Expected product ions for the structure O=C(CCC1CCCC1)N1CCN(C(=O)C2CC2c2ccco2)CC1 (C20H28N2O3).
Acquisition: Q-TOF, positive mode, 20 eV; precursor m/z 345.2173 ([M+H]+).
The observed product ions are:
<peakList>
<p mz="79.054" height="3"/>
<p mz="87.092" height="12"/>
<p mz="107.049" height="5"/>
<p mz="107.086" height="3"/>
<p mz="135.045" height="43"/>
<p mz="211.181" height="50"/>
<p mz="221.129" height="100"/>
<p mz="345.217" height="32"/>
</peakList>
CCS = 189.6
